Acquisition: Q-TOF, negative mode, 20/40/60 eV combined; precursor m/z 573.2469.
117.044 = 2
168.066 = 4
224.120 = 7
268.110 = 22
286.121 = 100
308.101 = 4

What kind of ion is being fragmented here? [2M-H]-
Formula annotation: C15H17N3O3
Major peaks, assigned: 286.121 C15H16N3O3-; 268.110 C15H14N3O2-; 224.120 C14H14N3-; 168.066 C8H10NO3-
Substructure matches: carboxylic acid, amide, pyridine
Structural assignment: C1CC(C(=O)O)CCC1NC(=O)c1cc2cccnc2[nH]1
